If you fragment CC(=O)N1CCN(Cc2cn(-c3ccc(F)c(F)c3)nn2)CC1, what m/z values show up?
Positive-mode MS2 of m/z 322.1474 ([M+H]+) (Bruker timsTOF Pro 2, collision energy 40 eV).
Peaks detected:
|m/z|Relative intensity|Annotation|
|---:|---:|---:|
|86.061|6|C4H8NO+|
|87.093|10|C4H11N2+|
|99.093|21|C5H11N2+|
|112.077|14|C6H10NO+|
|119.030|8||
|126.035|11||
|141.103|23|C7H13N2O+|
|146.041|21||
|154.043|6||
|164.031|11||
|166.047|100||
|208.081|5||
CCS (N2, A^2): 179.6
